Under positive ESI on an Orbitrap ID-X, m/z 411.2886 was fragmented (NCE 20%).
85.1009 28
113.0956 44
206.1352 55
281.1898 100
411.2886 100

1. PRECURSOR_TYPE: [M+H]+
2. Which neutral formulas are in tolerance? C27H38O3 (-1.9 ppm), C25H37F3O (+4.1 ppm), C22H41F3OS (-4.1 ppm); 21 CHNOPSFCl formulas within 5 ppm
3. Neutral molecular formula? C27H38O3
4. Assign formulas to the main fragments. 281.1898 C20H25O+; 113.0956 C7H13O+; 85.1009 C6H13+
5. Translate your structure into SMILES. C1(=O)C=C2CCC3C(CCC4(C)C3CCC4(C#C)OC(=O)CCCCCC)C2CC1
6. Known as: norethisteroneenanthate
